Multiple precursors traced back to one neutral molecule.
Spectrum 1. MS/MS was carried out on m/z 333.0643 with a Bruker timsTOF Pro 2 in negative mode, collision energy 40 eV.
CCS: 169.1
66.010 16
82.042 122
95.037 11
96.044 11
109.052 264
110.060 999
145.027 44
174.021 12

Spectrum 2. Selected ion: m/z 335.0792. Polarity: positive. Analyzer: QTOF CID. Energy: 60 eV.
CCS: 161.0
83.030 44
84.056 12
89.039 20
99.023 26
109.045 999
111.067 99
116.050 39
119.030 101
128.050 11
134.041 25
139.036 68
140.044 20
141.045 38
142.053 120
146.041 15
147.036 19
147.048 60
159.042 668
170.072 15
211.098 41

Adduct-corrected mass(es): 334.0716 from 333.0643 as [M-H]-; 334.0719 from 335.0792 as [M+H]+.
Provide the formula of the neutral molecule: C12H13F3N4O2S
What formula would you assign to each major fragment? from the [M+H]+ precursor, 159.042 C8H6F3+; 139.036 C8H5F2+; 109.045 C7H6F+
Structure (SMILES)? Cc1nc(NS(=O)(=O)Cc2ccccc2C(F)(F)F)n(C)n1
